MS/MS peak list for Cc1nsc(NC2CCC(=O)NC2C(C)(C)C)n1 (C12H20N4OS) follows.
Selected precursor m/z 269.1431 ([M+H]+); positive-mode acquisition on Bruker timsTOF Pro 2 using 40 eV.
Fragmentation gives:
- >30%: 84.0449 [C4H6NO+],116.0281 [C3H6N3S+],141.0121,154.0439 [C6H8N3S+],182.0388 [C7H8N3OS+]
- 5-30%: 74.0065,75.0017,82.0294 [C4H4NO+],86.0065,89.0173,95.0860 [C7H11+],98.0605 [C5H8NO+],101.0174 [C3H5N2S+],109.1016 [C8H13+],113.0171 [C4H5N2S+],114.0011,126.1279 [C8H16N+],142.0089,154.1225 [C9H16NO+],155.0279
CCS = 165.8
